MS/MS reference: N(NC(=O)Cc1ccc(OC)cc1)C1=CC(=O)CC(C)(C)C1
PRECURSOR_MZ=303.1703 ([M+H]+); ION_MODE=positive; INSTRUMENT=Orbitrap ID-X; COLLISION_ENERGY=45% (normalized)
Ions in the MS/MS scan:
Tall [over 30%]: m/z 155.118 [C8H15N2O+] 121.065 [C8H9O+]
Medium [5 to 30%]: m/z 138.091 [C8H12NO+] 83.049 [C5H7O+] 71.085 [C5H11+] 68.013 [C3H2NO+]
